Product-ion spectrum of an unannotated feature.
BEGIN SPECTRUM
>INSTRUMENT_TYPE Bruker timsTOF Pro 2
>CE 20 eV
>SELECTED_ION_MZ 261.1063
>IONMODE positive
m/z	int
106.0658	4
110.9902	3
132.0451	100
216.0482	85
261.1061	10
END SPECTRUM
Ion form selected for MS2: [M+H]+. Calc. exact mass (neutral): 260.0983. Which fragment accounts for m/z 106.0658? C7H8N+. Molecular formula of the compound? C14H16N2OS. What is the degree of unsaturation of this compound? 8. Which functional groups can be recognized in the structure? amide, secondary amine, benzene ring, thiophene. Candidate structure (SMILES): CCNCc1ccccc1NC(=O)c1ccsc1. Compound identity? N-{2-[(ethylamino)methyl]phenyl}thiophene-3-carboxamide.
